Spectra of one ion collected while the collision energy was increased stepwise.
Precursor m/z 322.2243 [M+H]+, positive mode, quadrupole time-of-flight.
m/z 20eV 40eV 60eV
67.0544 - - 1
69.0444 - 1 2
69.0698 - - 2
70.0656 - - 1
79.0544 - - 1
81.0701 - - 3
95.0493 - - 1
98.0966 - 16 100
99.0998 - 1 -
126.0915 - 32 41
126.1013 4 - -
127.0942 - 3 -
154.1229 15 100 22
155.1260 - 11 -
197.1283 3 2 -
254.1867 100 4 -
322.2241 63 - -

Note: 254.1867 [C13H24N3O2+] is the top peak at low CE, replaced by 98.0966 [C6H12N+] once the energy is high.
FRAGMENTS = 254.1867 C13H24N3O2+, 154.1229 C9H16NO+, 126.0915 C7H12NO+, 98.0966 C6H12N+
FORMULA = C16H27N5O2
SMILES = CC(Cn1ccnc1)NC(=O)NCCCN1CCCCCC1=O
NAME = 3-[1-(1H-imidazol-1-yl)propan-2-yl]-1-[3-(2-oxoazepan-1-yl)propyl]urea
